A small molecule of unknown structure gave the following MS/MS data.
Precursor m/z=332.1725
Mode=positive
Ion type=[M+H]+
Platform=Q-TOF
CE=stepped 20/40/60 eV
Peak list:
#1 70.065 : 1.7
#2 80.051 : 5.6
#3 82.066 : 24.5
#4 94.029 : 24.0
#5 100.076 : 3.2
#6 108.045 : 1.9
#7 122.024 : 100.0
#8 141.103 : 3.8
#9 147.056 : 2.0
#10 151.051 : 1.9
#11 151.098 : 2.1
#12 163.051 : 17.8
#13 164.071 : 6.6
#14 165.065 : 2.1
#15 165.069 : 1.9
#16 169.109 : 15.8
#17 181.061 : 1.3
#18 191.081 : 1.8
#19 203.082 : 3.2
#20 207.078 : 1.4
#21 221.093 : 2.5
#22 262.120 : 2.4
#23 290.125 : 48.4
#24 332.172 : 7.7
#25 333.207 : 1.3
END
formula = C16H21N5O3
smiles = c1ccnc(OC(C)C)c1C(=O)N1CCC(O)(Cn2ccnn2)C1
